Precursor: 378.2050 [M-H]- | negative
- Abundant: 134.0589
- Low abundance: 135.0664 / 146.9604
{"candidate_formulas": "C17H34NO6P (-0.3 ppm), C20H25N7O (+0.6 ppm), C12H26F5N7O (+1.0 ppm), C16H30FN3O6 (+1.1 ppm), C19H30ClN5O (-4.3 ppm); 23 CHNOPSFCl formulas within 5 ppm", "formula": "C20H25N7O", "groups": "urea; benzene ring; piperazine", "name": "4-{3-ETHYL-[1,2,4]TRIAZOLO[4,3-B]PYRIDAZIN-7-YL}-N-(4-ETHYLPHENYL)PIPERAZINE-1-CARBOXAMIDE", "smiles": "CCc1ccc(NC(=O)N2CCN(c3cnn4c(CC)nnc4c3)CC2)cc1", "instrument": "Orbitrap ID-X", "collision_energy": "60% (normalized)"}
